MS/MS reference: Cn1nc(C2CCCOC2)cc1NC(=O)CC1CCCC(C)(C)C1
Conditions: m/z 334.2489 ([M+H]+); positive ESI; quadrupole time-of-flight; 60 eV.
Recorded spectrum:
strong (>30%): 110.072 182.129
medium (5-30%): 69.070 98.071 106.066 119.061 124.087 132.069 136.088 147.092 148.087 164.119
CCS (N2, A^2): 193.7
